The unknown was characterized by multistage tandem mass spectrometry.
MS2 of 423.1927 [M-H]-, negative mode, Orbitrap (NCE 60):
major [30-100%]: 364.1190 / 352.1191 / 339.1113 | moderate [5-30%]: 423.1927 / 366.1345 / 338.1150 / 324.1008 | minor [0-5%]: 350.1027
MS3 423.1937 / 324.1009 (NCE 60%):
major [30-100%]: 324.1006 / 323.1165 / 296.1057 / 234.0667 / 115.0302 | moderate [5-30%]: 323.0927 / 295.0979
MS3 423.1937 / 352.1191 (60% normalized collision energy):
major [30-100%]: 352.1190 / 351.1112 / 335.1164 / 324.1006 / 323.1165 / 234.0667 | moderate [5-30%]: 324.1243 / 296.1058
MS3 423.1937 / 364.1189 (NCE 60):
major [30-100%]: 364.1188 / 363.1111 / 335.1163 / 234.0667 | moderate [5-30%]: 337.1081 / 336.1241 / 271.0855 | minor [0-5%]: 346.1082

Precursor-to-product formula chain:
C25H23N6O-, minus C5H11N2 gives C20H12N4O-
C25H23N6O-, minus C4H9N gives C21H14N5O-
C25H23N6O-, minus C3H9N gives C22H14N5O-
Formula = C25H24N6O
Class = Organoheterocyclic compounds > Benzimidazoles > Phenylbenzimidazoles
Smiles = CN1CCN(c2ccc3nc(-c4ccc5nc(-c6ccc(O)cc6)[nH]c5c4)[nH]c3c2)CC1
Name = Pibenzimol
